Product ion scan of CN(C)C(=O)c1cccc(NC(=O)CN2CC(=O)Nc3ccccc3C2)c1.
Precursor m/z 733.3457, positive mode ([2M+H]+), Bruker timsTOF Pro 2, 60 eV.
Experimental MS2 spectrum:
strong (>30%): 147.092 [C9H11N2+] 106.066 [C7H8N+]
medium (5-30%): 322.119 [C18H16N3O3+] 175.086 [C10H11N2O+]
weak (<5%): 234.123 [C12H16N3O2+] 173.072 [C10H9N2O+]
